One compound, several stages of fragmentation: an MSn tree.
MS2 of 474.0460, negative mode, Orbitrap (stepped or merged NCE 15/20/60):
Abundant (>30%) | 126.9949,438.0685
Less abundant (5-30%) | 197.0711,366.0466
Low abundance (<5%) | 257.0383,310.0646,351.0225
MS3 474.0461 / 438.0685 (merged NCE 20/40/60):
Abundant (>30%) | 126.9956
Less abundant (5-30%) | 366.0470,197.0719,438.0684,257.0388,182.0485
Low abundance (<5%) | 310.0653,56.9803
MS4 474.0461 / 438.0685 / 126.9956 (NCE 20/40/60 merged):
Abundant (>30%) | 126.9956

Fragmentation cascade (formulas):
C22H18Cl2N3O3S-, minus ClH gives C22H17ClN3O3S-, minus C16H13N3O2S gives C6H4ClO-
ADDUCT	[M+Cl]-
FORMULA	C22H18ClN3O3S
SMILES	CC(Oc1cccc(Cl)c1)C(=O)Nc1ccc2c(c1)Sc1ncccc1C(=O)N2C
NAME	2-(3-chlorophenoxy)-N-(6-methyl-5-oxo-5,6-dihydropyrido[2,3-b][1,5]benzothiazepin-9-yl)propanamide
